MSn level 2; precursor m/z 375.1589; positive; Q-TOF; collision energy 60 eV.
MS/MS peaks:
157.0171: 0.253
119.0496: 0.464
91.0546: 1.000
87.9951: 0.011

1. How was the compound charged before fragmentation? [M+H]+
2. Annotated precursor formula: C19H24ClN4O2+
3. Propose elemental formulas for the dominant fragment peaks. 157.0171 C6H6ClN2O+; 119.0496 C8H7O+; 91.0546 C7H7+
4. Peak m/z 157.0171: C6H6ClN2O+
5. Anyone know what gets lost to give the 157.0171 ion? C13H18N2O
6. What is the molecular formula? C19H23ClN4O2
7. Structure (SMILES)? Cc1cccc(C(=O)N2CCCN(C(=O)c3nn(C)c(C)c3Cl)CC2)c1
